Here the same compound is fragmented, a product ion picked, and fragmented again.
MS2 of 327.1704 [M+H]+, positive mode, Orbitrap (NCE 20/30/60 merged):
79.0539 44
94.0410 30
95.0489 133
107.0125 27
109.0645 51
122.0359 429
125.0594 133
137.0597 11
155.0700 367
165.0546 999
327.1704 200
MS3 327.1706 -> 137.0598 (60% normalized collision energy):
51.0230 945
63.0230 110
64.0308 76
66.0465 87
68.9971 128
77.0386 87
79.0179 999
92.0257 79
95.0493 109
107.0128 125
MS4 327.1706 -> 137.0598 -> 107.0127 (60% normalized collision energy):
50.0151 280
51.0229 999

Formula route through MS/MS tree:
C19H23N2O3+ -(C11H14N2O)-> C8H9O2+ -(C2H6)-> C6H3O2+
formula	C19H22N2O3
smiles	c1ccccc1NC1CCN(C(=O)c2cc(OC)cc(OC)c2)C1
